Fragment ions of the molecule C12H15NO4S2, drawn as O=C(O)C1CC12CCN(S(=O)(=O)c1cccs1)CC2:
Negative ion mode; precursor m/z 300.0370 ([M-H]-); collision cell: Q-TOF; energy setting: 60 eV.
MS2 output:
161.9683=11 [C4H4NO2S2-]  146.9578=4 [C4H3O2S2-]  82.9965=100 [C4H3S-]  81.9884=7 [C4H2S-]  77.9661=46 [NO2S-]
Ion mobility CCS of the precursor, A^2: 166.1
